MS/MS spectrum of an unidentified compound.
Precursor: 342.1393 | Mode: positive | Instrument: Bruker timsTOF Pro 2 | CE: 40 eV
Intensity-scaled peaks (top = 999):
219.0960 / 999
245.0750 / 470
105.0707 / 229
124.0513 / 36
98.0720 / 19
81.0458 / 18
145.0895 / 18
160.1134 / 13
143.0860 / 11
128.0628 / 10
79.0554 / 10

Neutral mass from [M+H]+: 342.1393 - 1.0073 = 341.1320 Da.
Formula: C17H19N5OS, +2.9 ppm, RDBE 11 (one of 56 candidates at 10 ppm).
Consistent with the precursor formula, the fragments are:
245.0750 C13H13N2OS+, loss of C4H7N3
219.0960 C12H15N2S+, loss of C5H5N3O
124.0513 C5H6N3O+, loss of C12H14N2S
105.0707 C8H9+, loss of C9H11N5OS
Bond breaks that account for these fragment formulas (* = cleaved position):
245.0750 *C(=O)Nc1nc(C)c(Cc2ccc(C)cc2)s1
219.0960 *Nc1nc(C)c(Cc2ccc(C)cc2)s1
124.0513 *C(=O)Nc1c[nH]nc1C
105.0707 *Cc1ccc(C)cc1
Confirmed: N(C(=O)Nc1c[nH]nc1C)c1nc(C)c(Cc2ccc(C)cc2)s1 (C17H19N5OS).
